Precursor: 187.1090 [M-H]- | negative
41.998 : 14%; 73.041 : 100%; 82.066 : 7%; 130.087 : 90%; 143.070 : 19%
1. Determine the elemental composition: C8H16N2O3
2. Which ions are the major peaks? 130.087 C6H12NO2-; 82.066 C5H8N-; 73.041 C2H5N2O-; 41.998 CNO-
3. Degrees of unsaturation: 2
4. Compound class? Organic acids and derivatives > Carboxylic acids and derivatives
5. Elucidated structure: CC(C)CC(NC(=O)CN)C(=O)O
6. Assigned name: Glycyl-L-leucine
7. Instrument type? Orbitrap ID-X
8. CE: NCE 60%
